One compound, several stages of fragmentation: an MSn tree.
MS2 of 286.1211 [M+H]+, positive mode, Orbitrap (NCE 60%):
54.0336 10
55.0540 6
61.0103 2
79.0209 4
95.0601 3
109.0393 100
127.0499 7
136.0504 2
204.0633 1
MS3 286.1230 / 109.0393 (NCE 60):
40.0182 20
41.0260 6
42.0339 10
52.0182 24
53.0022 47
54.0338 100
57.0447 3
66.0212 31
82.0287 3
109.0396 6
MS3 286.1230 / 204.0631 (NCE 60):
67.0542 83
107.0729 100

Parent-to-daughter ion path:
C12H20N3O3S+, minus C7H15NO2S gives C5H5N2O+
FORMULA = C12H19N3O3S
SMILES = CCCN(C(=O)c1ccnn1C)C1CCS(=O)(=O)C1
